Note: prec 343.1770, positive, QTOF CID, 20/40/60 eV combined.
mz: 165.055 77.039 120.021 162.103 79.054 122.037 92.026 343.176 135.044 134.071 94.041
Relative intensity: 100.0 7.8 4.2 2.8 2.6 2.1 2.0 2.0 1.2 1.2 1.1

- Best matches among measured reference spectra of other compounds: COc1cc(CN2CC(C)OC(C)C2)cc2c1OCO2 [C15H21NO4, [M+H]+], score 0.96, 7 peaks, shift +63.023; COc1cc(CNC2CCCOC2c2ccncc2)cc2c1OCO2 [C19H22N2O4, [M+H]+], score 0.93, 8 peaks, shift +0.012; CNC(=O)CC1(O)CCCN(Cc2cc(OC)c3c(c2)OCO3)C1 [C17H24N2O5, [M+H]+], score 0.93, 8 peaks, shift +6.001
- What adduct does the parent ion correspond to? [M+H]+
- What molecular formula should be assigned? C18H22N4O3
- Informative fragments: 77.039 = phenyl
- Any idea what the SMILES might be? COc1cc(CNC2CCCN(c3ncccn3)C2)cc2c1OCO2
